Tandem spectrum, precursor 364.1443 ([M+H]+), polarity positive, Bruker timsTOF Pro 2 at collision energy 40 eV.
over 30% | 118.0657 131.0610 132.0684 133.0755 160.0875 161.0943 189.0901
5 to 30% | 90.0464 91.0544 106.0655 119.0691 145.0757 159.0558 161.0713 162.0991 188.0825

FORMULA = C16H21N5O3S
SMILES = C1CCCC(S(=O)(=O)Cc2cccc(NC(=O)Cn3cnnn3)c2)C1
